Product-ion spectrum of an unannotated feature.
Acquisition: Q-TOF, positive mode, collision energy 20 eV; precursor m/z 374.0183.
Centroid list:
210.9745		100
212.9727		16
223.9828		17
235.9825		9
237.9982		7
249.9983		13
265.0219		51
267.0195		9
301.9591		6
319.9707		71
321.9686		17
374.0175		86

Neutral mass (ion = [M+H]+): 374.0183 - 1.0073 = 373.0110 Da.
Allowing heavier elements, C13H16BrN3O3S fits at +3.9 ppm (RDBE 7).
With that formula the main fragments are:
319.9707 C9H11BrN3O3S+, loss of C4H6
301.9591 C9H9BrN3O2S+, loss of C4H8O
Confirmed: O=S(=O)(CCOCC1CC1)Nc1ncc2[nH]ccc2c1Br (C13H16BrN3O3S).
